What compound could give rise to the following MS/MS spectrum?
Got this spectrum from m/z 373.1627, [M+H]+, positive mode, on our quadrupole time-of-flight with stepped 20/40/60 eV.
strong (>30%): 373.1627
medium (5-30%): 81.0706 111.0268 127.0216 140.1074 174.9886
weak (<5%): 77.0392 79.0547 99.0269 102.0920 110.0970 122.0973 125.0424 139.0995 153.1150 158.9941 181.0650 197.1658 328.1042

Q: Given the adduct [M+H]+, what is the neutral mass? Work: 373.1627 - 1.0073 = 372.1554 Da.
Considering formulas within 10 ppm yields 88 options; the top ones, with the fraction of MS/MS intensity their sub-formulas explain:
C15H28ClF2N2O2P +2.5 ppm, 65%
C15H22F2N6OS +2.8 ppm, 83%
C17H28N2O3S2 +3.5 ppm, 83%
C13H24F3N4O3P +4.3 ppm, 64%
Fragment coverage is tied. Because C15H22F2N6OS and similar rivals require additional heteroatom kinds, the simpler C17H28N2O3S2 is chosen (+3.5 ppm; RDBE 5).
Consistent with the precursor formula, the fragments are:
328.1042 C15H22NO3S2+, loss of dimethylamine or ethylamine (C2H7N)
174.9886 C6H7O2S2+, loss of C11H22N2O
140.1074 C8H14NO+, loss of C9H15NO2S2
111.0268 C6H7S+, loss of C11H22N2O3S
99.0269 C5H7S+, loss of C12H22N2O3S
81.0706 C6H9+, loss of C11H20N2O3S2
79.0547 C6H7+, loss of C11H22N2O3S2
Annotated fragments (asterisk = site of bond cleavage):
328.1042 *CC1COC2(CCCC2)CN1S(=O)(=O)c1sc(C)cc1C
174.9886 *S(=O)(=O)c1sc(C)cc1C
140.1074 *C1COC2(CCCC2)CN1*
111.0268 *c1sc(C)cc1C
These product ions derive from Cc1cc(C)c(S(=O)(=O)N2CC3(CCCC3)OCC2CN(C)C)s1, molecular formula C17H28N2O3S2.
